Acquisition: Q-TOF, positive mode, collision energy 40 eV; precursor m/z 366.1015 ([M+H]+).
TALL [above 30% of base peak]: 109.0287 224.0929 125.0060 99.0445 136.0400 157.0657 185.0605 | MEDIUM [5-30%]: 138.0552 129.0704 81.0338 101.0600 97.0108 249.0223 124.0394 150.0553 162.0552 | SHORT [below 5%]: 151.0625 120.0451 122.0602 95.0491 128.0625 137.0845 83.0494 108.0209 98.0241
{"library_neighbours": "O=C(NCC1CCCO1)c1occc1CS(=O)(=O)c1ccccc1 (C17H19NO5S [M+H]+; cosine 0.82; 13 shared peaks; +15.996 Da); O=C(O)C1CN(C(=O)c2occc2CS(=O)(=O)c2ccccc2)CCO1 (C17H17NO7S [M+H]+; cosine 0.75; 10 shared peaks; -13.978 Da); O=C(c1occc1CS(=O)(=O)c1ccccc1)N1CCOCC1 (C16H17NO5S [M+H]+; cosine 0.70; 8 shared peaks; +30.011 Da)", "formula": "C17H19NO6S", "precursor_ion": "C17H20NO6S+", "smiles": "O=C(NCC1COCCO1)c1occc1CS(=O)(=O)c1ccccc1", "name": "3-[(benzenesulfonyl)methyl]-N-[(1,4-dioxan-2-yl)methyl]furan-2-carboxamide"}
